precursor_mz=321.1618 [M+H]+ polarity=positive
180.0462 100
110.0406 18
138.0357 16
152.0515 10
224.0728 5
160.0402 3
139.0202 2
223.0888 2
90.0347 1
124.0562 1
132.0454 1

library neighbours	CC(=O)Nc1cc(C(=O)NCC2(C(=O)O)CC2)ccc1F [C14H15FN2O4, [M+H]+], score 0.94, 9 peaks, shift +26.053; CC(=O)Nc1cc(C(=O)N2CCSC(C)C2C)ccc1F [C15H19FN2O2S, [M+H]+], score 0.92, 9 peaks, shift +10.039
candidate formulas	C14H22F2N2O4 (-0.7 ppm), C17H21FN2O3 (+2.8 ppm), C15H21ClN6 (+9.1 ppm), C22H21FO (-9.7 ppm); 36 CHNOPSFCl formulas within 10 ppm
formula	C17H21FN2O3
smiles	O=C(c1ccc(F)c(NC(C)=O)c1)N1CCOC2CCCCC21
instrument	Bruker timsTOF Pro 2
collision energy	40 eV
ccs	174.9
